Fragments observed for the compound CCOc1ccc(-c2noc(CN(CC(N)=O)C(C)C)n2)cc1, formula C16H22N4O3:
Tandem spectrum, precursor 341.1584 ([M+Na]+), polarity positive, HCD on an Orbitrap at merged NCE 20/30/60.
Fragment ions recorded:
- abundant, 30-100%: 299.112; 341.158
- less abundant, 5-30%: 87.055; 129.103; 151.084
